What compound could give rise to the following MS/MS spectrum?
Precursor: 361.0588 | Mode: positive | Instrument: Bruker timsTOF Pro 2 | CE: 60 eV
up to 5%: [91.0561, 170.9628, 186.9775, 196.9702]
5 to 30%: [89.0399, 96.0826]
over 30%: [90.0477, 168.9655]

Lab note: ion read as [M+H]+, so M = 361.0588 - 1.0073 = 360.0515 Da.
Elemental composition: C14H21BrN2O2S, +2.3 ppm, RDBE 5.
Key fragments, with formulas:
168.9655 C7H6Br+, loss of C7H16N2O2S
96.0826 C6H10N+, loss of C8H12BrNO2S
90.0477 C7H6+, loss of C7H16BrN2O2S
89.0399 C7H5+, loss of C7H17BrN2O2S
Portions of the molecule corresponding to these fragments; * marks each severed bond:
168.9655 *c1ccc(Br)c(C)c1
90.0477 *c1ccc(*)c(C)c1
89.0399 *c1ccc(*)c(C)c1
The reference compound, Cc1cc(S(=O)(=O)N2CCCC(C(C)N)C2)ccc1Br, has the formula C14H21BrN2O2S.
